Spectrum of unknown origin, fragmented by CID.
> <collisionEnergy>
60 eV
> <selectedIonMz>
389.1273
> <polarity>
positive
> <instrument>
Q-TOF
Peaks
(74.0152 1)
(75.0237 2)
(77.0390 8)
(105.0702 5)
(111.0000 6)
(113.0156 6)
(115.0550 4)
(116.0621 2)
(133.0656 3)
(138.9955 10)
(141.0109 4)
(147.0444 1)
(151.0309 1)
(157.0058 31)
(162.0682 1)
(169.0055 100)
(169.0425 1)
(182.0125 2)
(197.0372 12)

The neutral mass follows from [M+H]+ as 389.1273 - 1.0073 = 388.1200 Da.
At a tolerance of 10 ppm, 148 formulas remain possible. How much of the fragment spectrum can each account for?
C18H20N4O4S -1.3 ppm, 100%
C15H18F2N4O6 +1.5 ppm, 100%
C18H26ClO5P -1.6 ppm, 100%
C19H26Cl2O4 -2.0 ppm, 100%
C20H21ClN2O4 +2.7 ppm, 100%
Coverage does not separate C20H21ClN2O4 from C19H26Cl2O4; the formula is C20H21ClN2O4 (+2.7 ppm, RDBE 11).
Fragment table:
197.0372 C10H10ClO2+, loss of C10H12N2O2
169.0055 C8H6ClO2+, loss of C12H16N2O2
157.0058 C7H6ClO2+, loss of C13H16N2O2
141.0109 C7H6ClO+, loss of C13H16N2O3
138.9955 C7H4ClO+, loss of C13H18N2O3
113.0156 C6H6Cl+, loss of C14H16N2O4
111.0000 C6H4Cl+, loss of C14H18N2O4
105.0702 C8H9+, loss of C12H13ClN2O4
77.0390 C6H5+, loss of C14H17ClN2O4; phenyl
Each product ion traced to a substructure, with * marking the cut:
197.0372 *Cc1cc(Cl)c2c(c1)OCCCO2
77.0390 *c1ccccc1*
Answer: C20H21ClN2O4, CNC(=O)C1CN(Cc2cc(Cl)c3c(c2)OCCCO3)c2ccccc2O1
